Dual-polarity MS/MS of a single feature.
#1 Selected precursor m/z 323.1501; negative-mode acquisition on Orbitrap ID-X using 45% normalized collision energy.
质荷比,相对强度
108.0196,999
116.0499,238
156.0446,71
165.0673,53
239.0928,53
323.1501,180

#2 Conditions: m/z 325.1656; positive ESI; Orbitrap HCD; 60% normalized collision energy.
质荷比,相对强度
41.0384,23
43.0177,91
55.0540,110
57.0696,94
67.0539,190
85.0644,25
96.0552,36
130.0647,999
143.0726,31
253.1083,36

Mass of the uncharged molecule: 324.1574 from 323.1501 as [M-H]-; 324.1583 from 325.1656 as [M+H]+.
{"formula": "C18H20N4O2", "fragments": "from the [M-H]- precursor, 239.0928 C13H11N4O-; 156.0446 C10H6NO-; 116.0499 C8H6N-; 108.0196 C4H2N3O-", "smiles": "O=C(Cn1ccc2ccccc21)Nc1cnn(C2CCOCC2)c1"}
